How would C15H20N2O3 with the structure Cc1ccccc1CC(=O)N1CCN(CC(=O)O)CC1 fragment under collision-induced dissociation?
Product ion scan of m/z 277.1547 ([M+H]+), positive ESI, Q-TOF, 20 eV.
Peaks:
99.092:9[C5H11N2+] 105.070:18[C8H9+] 145.098:100[C6H13N2O2+] 234.112:3[C13H16NO3+] 277.156:30[C15H21N2O3+]
